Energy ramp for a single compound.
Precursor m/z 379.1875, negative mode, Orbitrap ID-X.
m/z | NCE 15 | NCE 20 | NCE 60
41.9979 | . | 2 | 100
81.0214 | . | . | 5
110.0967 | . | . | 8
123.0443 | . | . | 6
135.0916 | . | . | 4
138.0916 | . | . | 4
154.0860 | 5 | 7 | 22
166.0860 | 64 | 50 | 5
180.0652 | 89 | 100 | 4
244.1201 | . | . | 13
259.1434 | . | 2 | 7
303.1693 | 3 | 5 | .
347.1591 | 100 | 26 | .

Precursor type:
[M-H]-
What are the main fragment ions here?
154.0860 C8H12NO2-, 41.9979 CNO-
Formula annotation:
C19H28N2O6
Top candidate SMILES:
COC(=O)C(CC(C)C)NC(=O)CCNC(=O)c1ccc(OC)c(OC)c1
